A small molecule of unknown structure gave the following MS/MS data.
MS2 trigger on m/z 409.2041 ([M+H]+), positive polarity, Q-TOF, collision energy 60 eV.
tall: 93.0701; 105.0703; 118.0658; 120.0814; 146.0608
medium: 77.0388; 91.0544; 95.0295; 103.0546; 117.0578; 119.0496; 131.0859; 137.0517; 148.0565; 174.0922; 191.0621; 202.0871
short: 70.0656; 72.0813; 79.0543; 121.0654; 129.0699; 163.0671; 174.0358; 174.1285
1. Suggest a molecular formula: C23H25FN4O2
2. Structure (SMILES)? O=C(CCc1nc(-c2ccc(F)cc2)no1)NCc1ccccc1CN1CCCC1
3. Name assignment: 3-[3-(4-fluorophenyl)-1,2,4-oxadiazol-5-yl]-N-({2-[(pyrrolidin-1-yl)methyl]phenyl}methyl)propanamide
